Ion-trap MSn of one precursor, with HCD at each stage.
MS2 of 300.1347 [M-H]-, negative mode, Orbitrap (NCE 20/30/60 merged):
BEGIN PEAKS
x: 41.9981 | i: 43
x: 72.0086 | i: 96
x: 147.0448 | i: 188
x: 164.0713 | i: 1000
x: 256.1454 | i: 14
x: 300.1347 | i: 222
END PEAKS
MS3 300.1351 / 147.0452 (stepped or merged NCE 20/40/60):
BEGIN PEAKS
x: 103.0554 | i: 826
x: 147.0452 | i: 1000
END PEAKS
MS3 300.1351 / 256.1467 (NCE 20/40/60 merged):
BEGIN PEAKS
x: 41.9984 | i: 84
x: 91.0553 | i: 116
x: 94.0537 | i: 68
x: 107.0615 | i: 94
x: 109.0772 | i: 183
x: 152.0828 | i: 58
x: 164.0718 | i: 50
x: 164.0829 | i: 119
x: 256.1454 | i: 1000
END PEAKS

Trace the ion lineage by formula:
C16H18N3O3-, minus C7H11N3O gives C9H7O2-
C16H18N3O3-, minus CO2 gives C15H18N3O-
Formula: C16H19N3O3
Smiles: C(=O)(O)C(Cc1ccccc1)NC(=O)Cc1c(C)n[nH]c1C
